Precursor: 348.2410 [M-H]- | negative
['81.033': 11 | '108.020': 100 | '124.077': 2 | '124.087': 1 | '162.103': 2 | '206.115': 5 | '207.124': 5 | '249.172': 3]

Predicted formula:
C18H31N5O2
Candidate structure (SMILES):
CC(C)CNC(=O)N1CCCC(CC(=O)Nc2cnn(C(C)C)c2)C1
Which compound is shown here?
N-(2-methylpropyl)-3-({[1-(propan-2-yl)-1H-pyrazol-4-yl]carbamoyl}methyl)piperidine-1-carboxamide
Instrument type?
Bruker timsTOF Pro 2
CE:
60 eV
CCS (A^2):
192.8
